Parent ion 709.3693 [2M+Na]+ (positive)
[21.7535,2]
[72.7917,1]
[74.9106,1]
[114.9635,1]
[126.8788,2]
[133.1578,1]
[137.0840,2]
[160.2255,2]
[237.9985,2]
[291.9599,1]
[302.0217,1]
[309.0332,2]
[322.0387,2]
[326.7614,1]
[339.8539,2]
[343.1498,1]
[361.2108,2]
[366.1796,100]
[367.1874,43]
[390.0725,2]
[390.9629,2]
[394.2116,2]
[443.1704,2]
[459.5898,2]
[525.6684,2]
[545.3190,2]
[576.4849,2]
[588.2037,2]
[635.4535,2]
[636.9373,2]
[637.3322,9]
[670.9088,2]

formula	C19H25N3O3
smiles	COCCn1ccc(C(=O)N2CC(C)CC2c2ccc(OC)cc2)n1
instrument	Bruker timsTOF Pro 2
collision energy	40 eV
ccs	248.4
